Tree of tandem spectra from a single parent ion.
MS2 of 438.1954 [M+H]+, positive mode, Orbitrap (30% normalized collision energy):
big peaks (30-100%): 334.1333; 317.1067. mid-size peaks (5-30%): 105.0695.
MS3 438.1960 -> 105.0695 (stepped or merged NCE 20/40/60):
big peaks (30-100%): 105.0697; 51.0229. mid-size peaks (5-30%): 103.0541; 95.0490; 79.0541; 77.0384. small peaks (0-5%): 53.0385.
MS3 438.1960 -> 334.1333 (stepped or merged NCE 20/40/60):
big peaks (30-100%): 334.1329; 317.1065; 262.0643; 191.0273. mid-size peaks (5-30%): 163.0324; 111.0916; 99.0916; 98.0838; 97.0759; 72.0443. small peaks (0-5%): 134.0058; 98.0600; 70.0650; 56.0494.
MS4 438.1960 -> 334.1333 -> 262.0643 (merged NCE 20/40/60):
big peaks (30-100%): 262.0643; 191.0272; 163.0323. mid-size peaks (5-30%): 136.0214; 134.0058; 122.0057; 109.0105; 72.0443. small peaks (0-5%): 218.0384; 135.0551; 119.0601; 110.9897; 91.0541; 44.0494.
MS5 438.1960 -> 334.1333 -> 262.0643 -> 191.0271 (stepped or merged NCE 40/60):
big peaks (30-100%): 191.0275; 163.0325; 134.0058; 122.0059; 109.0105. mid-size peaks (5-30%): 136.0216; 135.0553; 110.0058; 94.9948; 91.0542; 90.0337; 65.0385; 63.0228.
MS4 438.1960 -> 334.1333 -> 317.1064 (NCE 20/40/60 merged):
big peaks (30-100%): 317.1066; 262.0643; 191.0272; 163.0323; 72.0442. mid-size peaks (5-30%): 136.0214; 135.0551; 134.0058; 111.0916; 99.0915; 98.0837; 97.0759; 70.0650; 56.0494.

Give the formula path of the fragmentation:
C23H28N5O2S+ -(C15H19N5O2S)-> C8H9+
C23H28N5O2S+ -(C8H8)-> C15H20N5O2S+ -(C3H8N2)-> C12H12N3O2S+ -(C3H5NO)-> C9H7N2OS+
C23H28N5O2S+ -(C8H8)-> C15H20N5O2S+ -(H3N)-> C15H17N4O2S+
formula: C23H27N5O2S
smiles: CC(NC(=O)Cn1nc(C(=O)N2CCN(C)CC2)cc1-c1cccs1)c1ccccc1
